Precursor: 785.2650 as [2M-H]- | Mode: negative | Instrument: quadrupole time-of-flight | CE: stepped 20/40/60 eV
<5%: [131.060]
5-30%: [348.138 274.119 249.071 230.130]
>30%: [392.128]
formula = C18H23N3O5S
smiles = Cc1nc2cc(C(=O)NC(C(=O)O)C(C)C)ccc2n1C1CCS(=O)(=O)C1
name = (2S)-2-{[1-(1,1-dioxo-1lambda6-thiolan-3-yl)-2-methyl-1H-1,3-benzodiazol-5-yl]formamido}-3-methylbutanoic acid
